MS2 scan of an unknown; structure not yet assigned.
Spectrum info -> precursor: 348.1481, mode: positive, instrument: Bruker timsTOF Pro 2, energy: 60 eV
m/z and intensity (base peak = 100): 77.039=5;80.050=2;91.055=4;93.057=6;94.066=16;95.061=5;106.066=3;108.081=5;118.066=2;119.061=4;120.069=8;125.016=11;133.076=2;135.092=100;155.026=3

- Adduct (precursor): [M+H]+
- Assigned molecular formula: C18H22ClN3O2
- Best-matching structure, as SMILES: COc1cccc(Cl)c1CC(=O)N(C)C1CCCc2c1cnn2C
